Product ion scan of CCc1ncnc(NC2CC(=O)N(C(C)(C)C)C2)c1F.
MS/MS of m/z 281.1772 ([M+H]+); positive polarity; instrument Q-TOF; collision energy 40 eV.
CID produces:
  84.0445=7%
  127.0541=12%
  142.0781=100%
  156.0937=5%
  163.0981=6%
  166.0783=2%
  168.0572=6%
  183.1045=25%
  225.1152=17%
